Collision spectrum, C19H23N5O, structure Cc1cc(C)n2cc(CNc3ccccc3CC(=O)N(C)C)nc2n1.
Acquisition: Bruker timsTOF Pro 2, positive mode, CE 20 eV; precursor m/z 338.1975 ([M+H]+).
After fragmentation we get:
strong (>30%): 338.1980 293.1404
medium (5-30%): 320.1868 160.0876
weak (<5%): 161.0978
